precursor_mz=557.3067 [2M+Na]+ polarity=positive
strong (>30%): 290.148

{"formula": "C13H21N3O3", "fragments": "290.148 C13H21N3NaO3+", "instrument": "Bruker timsTOF Pro 2", "collision_energy": "40 eV", "ccs": "230.1"}
